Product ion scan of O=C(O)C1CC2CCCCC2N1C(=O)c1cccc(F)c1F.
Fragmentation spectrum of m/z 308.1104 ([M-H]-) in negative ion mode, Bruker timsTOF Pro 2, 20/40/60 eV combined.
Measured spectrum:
strong (>30%): 162.0357 244.1140
medium (5-30%): 113.0198 214.1049 216.1194 308.1109
weak (<5%): 119.0308
CCS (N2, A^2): 179.6
